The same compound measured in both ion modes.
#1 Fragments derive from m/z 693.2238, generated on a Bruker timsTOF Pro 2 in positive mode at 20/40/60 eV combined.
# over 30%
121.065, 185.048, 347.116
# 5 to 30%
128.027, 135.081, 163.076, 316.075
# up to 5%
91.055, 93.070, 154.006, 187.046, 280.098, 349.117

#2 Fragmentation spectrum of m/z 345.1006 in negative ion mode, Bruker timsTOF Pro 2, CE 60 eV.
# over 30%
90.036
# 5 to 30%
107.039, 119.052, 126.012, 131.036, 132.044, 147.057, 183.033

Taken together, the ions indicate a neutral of 346.1083 from 693.2238 as [2M+H]+, 346.1079 from 345.1006 as [M-H]-.
1. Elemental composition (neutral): C18H19ClN2O3
2. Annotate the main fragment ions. from the [M-H]- precursor, 183.033 C8H8ClN2O-, 132.044 C8H6NO-, 126.012 C6H5ClN-, 119.052 C8H7O-, 90.036 C6H4N-
3. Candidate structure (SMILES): CNC(=O)c1ccc(Cl)c(NC(=O)CCc2ccccc2OC)c1
